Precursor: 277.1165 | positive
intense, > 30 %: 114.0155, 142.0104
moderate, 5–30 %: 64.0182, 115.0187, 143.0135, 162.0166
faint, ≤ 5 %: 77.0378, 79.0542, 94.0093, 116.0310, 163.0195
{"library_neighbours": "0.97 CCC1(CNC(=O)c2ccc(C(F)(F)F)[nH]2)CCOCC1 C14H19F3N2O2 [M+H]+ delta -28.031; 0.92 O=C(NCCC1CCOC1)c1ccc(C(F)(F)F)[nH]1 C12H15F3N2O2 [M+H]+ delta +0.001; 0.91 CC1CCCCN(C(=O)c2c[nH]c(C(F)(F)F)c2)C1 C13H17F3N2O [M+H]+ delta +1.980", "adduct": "[M+H]+", "formula": "C12H15F3N2O2", "smiles": "CCC1(CNC(=O)c2ccc(C(F)(F)F)[nH]2)COC1", "instrument": "Bruker timsTOF Pro 2", "collision_energy": "60 eV", "ccs": "159.1"}
